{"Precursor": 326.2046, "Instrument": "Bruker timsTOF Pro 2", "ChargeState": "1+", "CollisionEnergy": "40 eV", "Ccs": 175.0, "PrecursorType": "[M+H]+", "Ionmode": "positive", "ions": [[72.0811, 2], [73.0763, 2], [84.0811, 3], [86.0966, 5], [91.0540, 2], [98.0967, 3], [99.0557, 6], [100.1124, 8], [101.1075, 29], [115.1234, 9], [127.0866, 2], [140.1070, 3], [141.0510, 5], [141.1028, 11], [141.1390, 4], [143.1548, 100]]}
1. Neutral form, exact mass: 325.1966
2. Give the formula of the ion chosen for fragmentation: C17H26F2N3O+
3. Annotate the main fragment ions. 143.1548 C8H19N2+; 141.1028 C7H13N2O+; 115.1234 C6H15N2+; 101.1075 C5H13N2+; 100.1124 C6H14N+
4. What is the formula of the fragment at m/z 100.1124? C6H14N+
5. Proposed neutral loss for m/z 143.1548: C9H7F2NO
6. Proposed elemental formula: C17H25F2N3O
7. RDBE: 6
8. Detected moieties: tertiary amine, urea, benzene ring
9. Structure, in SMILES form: c1ccc(C(NC(=O)N2CCCN(C(C)C)CC2)C(F)F)cc1
